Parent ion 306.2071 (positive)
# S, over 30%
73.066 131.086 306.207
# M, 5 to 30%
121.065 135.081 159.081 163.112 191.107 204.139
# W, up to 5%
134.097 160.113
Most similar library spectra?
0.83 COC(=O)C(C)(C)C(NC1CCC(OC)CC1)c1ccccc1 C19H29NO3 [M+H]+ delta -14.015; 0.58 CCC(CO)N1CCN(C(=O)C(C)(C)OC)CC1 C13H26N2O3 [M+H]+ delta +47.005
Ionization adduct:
[M+H]+
Elemental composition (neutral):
C18H27NO3
What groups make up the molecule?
ester, methoxy, secondary amine, benzene ring
SMILES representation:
COC(=O)C(C)(C)C(NC(C)C1CCOC1)c1ccccc1
MS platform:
Bruker timsTOF Pro 2
Energy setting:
20 eV
CCS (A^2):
169.4
